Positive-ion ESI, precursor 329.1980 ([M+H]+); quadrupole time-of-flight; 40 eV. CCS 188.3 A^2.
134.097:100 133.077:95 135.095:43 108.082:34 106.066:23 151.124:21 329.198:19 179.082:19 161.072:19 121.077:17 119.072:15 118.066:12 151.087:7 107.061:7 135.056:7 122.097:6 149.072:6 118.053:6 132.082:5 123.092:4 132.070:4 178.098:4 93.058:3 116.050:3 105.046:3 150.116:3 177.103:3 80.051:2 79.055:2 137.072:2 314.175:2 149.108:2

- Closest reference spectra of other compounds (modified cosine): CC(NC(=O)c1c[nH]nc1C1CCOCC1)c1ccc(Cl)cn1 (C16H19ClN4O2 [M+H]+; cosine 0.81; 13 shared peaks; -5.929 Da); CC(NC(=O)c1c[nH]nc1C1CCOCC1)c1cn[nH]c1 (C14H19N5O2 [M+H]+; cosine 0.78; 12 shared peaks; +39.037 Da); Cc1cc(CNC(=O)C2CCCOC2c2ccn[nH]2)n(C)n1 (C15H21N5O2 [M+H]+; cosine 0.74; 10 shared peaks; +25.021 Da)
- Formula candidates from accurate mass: C11H24N10S (+0.3 ppm), C18H24N4O2 (+2.4 ppm), C15H28ClF3N2 (+4.3 ppm), C11H29N4O5P (+9.6 ppm); 30 CHNOPSFCl formulas within 10 ppm
- Elemental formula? C18H24N4O2
- Main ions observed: 179.082 C9H11N2O2+, 161.072 C9H9N2O+, 151.124 C9H15N2+, 134.097 C9H12N+, 133.077 C8H9N2+, 121.077 C7H9N2+, 108.082 C7H10N+, 106.066 C7H8N+
- Inferred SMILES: CCc1cnccc1C(C)NC(=O)c1c[nH]nc1C1CCOCC1
